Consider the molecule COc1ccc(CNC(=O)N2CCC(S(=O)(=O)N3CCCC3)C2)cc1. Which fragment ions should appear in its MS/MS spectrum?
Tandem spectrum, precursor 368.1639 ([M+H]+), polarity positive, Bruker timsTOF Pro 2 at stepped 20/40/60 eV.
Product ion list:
{"peakList": [[121.065,1.00,"C8H9O+"],[231.080,0.13],[167.118,0.12,"C9H15N2O+"],[205.101,0.09,"C8H17N2O2S+"],[77.038,0.04,"C6H5+"],[134.028,0.03,"C4H8NO2S+"],[260.106,0.03,"C10H18N3O3S+"],[91.055,0.03,"C7H7+"]]}
Collision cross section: 187.6
